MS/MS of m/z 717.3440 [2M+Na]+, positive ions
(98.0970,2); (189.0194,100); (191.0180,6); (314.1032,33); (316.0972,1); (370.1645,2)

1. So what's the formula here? C16H29NO5S
2. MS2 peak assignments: 314.1032 C12H21NNaO5S+
3. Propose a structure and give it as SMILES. O=C(OC(C)(C)C)C1CCCC(C)N1C(=O)CS(=O)(=O)C(C)C
4. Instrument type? Bruker timsTOF Pro 2
5. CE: 60 eV
6. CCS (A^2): 255.7
